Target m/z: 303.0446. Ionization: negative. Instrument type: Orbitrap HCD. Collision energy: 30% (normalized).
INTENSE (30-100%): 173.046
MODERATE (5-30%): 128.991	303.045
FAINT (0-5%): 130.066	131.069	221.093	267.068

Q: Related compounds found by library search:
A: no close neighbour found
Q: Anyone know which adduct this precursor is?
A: [M-H]-
Q: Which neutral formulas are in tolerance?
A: C14H12N2O4S (+0.3 ppm), C14H10ClFN4O (-2.8 ppm), C11H10F2N2O6 (+3.9 ppm), C8H15Cl2FN4O3 (+4.4 ppm); 38 CHNOPSFCl formulas within 5 ppm
Q: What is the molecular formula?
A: C14H10ClFN4O
Q: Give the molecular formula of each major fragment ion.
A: 173.046 C8H5N4O-, 128.991 C6H3ClF-
Q: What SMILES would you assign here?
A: Cc1ccn2c(NC(=O)c3cc(F)ccc3Cl)nnc2c1
